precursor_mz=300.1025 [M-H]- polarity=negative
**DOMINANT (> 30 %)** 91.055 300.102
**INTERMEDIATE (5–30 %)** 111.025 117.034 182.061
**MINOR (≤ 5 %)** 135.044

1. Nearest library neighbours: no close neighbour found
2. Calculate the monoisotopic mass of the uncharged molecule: 301.1103
3. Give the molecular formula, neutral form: C20H15NO2
4. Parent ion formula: C20H14NO2-
5. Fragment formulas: 182.061 C12H8NO-; 117.034 C8H5O-; 91.055 C7H7-
6. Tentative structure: O=C(Cc1ccccc1)Nc1ccc2c(c1)oc1ccccc12
7. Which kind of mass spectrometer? Orbitrap ID-X
8. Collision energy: 30% (normalized)
